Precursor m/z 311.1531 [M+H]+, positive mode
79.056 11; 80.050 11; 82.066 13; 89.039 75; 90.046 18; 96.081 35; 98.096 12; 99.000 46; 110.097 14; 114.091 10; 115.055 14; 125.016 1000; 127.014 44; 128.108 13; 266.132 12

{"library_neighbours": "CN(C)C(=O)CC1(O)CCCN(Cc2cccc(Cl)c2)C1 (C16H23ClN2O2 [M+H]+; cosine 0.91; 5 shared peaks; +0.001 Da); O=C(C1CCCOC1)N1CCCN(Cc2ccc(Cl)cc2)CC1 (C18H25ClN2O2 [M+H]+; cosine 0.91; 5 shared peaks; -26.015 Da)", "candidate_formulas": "C16H23ClN2O2 (+3.3 ppm), C11H23FN4O3S (-5.4 ppm), C9H17F3N8O (-6.2 ppm), C13H27ClN2O2S (-7.6 ppm), C11H21ClF2N6 (-8.4 ppm); 32 CHNOPSFCl formulas within 10 ppm", "formula": "C16H23ClN2O2", "fragments": "125.016 C7H6Cl+, 96.081 C6H10N+, 89.039 C7H5+", "rdbe": "6", "smiles": "NC(=O)C(O)C1CCN(CCCc2ccc(Cl)cc2)CC1", "instrument": "Bruker timsTOF Pro 2", "collision_energy": "60 eV", "ccs": "167.4"}
